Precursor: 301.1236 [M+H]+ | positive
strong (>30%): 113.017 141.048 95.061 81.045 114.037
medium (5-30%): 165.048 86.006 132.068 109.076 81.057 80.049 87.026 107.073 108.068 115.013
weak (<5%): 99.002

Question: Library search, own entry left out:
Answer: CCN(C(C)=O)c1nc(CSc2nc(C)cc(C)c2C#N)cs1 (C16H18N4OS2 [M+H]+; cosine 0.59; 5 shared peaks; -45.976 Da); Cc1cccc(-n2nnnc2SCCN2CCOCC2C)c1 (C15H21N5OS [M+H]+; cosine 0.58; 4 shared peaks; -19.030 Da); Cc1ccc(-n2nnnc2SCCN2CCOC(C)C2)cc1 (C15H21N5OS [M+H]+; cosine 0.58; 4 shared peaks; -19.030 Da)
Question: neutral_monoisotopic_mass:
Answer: 300.1157
Question: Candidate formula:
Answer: C14H16N6S
Question: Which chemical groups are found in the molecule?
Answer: thioether, benzene ring, pyrazole
Question: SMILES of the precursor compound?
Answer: Cc1ccc(-n2nnnc2SCCCc2cn[nH]c2)cc1
Question: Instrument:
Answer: Bruker timsTOF Pro 2
Question: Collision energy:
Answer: 40 eV
Question: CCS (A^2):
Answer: 175.3
